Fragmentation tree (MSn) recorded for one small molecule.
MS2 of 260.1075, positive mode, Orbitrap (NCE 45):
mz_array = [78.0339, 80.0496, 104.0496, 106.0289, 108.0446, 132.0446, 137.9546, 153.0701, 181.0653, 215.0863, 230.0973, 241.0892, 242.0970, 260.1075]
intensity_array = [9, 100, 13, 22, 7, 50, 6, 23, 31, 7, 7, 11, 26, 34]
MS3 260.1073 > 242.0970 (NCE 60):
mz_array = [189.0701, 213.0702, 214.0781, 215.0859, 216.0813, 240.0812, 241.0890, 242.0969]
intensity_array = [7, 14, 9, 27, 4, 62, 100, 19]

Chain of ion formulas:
C18H14NO+ -(H2O)-> C18H12N+
1. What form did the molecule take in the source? [M+H]+
2. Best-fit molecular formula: C18H13NO
3. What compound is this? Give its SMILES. c1ccncc1C(=O)C=Cc1ccc2ccccc2c1
